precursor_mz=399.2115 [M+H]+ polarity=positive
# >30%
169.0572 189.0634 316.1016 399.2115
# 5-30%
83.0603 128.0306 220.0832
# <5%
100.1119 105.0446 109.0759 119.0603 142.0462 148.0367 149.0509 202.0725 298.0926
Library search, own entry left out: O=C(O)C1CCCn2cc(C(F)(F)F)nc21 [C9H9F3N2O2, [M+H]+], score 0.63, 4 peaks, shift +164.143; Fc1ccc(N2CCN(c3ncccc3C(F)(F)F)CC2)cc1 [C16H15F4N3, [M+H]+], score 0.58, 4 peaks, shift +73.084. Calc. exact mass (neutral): 398.2042. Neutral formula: C18H25F3N6O. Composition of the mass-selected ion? C18H26F3N6O+. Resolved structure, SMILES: c12cc(C(=O)N(CCC)CCC)nn1C(C(F)(F)F)CC(c1cnn(C)c1)N2. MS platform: Orbitrap ID-X. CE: NCE 20/30/45/60 merged.
